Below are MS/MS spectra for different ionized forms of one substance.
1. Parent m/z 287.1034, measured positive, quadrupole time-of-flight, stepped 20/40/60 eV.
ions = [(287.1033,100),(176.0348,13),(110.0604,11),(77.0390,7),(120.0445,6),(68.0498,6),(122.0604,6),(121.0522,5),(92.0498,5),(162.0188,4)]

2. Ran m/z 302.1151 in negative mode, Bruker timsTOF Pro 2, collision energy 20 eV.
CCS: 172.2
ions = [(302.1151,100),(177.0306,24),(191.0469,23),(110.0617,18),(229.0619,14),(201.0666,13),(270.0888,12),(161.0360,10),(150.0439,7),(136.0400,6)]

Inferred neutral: 303.1227 from 287.1034 as [M+H-NH3]+; 303.1224 from 302.1151 as [M-H]-
formula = C15H17N3O4
fragments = from the [M+H-NH3]+ precursor, 176.0348 C9H6NO3+, 120.0445 C7H6NO+, 110.0604 C6H8NO+, 77.0390 C6H5+, 68.0498 C4H6N+
name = 3-[2-(3,5-dimethyl-1,2-oxazol-4-yl)acetamido]-4-methoxybenzamide
smiles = COc1ccc(C(N)=O)cc1NC(=O)Cc1c(C)noc1C
